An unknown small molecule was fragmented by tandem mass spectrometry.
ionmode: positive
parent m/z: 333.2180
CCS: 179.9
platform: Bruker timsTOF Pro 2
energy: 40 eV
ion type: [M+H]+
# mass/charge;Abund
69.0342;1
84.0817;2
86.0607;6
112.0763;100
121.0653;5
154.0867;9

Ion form [M+H]+; neutral M computed as 333.2180 - 1.0073 = 332.2107.
At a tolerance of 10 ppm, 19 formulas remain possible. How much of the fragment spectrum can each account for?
C12H28N8OS +0.1 ppm, 100%
C19H28N2O3 +2.2 ppm, 100%
C13H29N6O2P +5.3 ppm, 100%
C12H25FN8O2 +6.8 ppm, 100%
Parsimony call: C19H28N2O3 (+2.2 ppm, RDBE 7) beats C12H28N8OS, which covers the fragments equally but needs more heteroatom kinds.
Given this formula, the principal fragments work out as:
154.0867 C8H12NO2+, loss of C11H17NO
121.0653 C8H9O+, loss of C11H20N2O2
112.0763 C6H10NO+, loss of C13H19NO2
86.0607 C4H8NO+, loss of C15H21NO2
Bond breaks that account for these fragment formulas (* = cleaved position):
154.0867 *C(=O)CC(C)N1CCCC1=O
112.0763 *C(C)N1CCCC1=O
86.0607 *N1CCCC1=O
Best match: 3-(2-oxopyrrolidin-1-yl)-N-{2-[4-(propan-2-yloxy)phenyl]ethyl}butanamide (C19H28N2O3), SMILES CC(C)Oc1ccc(CCNC(=O)CC(C)N2CCCC2=O)cc1
